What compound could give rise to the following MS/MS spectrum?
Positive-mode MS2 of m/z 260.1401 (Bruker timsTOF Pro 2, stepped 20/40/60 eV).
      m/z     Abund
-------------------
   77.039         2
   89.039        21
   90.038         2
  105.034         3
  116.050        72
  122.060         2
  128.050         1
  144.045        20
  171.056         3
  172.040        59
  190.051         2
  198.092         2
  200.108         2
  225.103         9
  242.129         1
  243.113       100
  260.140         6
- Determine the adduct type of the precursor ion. [M+H]+
- Neutral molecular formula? C14H17N3O2
- Assigned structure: CC(C)(N)CNC(=O)c1coc(-c2ccccc2)n1
